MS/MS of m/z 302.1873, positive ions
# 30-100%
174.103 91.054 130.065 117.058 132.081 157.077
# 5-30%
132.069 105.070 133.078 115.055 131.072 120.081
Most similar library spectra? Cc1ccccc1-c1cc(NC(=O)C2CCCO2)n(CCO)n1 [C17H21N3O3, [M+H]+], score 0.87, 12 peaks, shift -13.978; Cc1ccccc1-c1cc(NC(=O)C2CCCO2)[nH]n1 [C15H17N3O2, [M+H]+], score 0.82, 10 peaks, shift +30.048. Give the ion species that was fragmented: [M+H]+. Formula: C17H23N3O2. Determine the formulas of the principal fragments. 174.103 C10H12N3+; 157.077 C10H9N2+; 91.054 C7H7+. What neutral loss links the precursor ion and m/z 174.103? C7H12O2. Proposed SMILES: Cc1ccccc1-c1cc(NC(=O)CC(C)C)n(CCO)n1. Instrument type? Bruker timsTOF Pro 2. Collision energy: 60 eV. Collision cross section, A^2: 178.7.
